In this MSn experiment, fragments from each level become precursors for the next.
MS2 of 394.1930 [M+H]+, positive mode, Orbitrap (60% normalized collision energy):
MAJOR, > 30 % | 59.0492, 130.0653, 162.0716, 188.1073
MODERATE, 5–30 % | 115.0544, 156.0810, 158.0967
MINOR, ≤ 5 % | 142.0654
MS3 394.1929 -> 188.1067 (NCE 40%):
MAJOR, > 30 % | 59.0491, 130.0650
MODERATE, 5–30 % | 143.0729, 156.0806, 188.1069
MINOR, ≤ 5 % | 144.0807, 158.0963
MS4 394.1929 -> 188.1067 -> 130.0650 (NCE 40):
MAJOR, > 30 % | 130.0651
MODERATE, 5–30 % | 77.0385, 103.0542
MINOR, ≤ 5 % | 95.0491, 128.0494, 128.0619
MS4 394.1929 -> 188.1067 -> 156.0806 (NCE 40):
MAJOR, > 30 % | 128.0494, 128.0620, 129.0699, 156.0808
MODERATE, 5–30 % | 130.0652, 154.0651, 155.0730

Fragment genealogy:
C23H25FN3O2+ -(C11H11FN2O)-> C12H14NO+ -(C3H6O)-> C9H8N+
C23H25FN3O2+ -(C11H11FN2O)-> C12H14NO+ -(CH4O)-> C11H10N+
formula	C23H24FN3O2
smiles	COCCn1cc(CC(=O)NCCc2c[nH]c3ccc(F)cc23)c2ccccc21
